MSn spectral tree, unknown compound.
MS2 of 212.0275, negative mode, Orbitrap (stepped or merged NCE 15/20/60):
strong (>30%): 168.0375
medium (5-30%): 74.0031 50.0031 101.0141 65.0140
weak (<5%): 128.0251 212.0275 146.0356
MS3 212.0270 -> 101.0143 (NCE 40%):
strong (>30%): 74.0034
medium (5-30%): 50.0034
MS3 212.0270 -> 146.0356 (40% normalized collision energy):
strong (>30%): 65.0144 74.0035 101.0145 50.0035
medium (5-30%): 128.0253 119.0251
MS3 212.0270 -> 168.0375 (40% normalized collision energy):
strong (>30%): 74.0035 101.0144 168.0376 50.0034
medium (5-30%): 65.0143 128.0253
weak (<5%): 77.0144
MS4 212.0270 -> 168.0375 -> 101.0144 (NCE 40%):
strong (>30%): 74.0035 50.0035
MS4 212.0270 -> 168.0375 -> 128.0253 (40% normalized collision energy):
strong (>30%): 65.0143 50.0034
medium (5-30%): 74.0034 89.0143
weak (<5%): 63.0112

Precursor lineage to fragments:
C8H4F2N3O2- -(C2H3F2NO2)-> C6HN2-
C8H4F2N3O2- -(CF2O)-> C7H4N3O-
C8H4F2N3O2- -(CO2)-> C7H4F2N3- -(CH3F2N)-> C6HN2-
C8H4F2N3O2- -(CO2)-> C7H4F2N3- -(F2H2)-> C7H2N3-
Adduct	[M-H]-
Formula	C8H5F2N3O2
Smiles	O=C(O)c1cc2nc(C(F)F)ccn2n1
Name	5-(DIFLUOROMETHYL)PYRAZOLO[1,5-A]PYRIMIDINE-2-CARBOXYLIC ACID
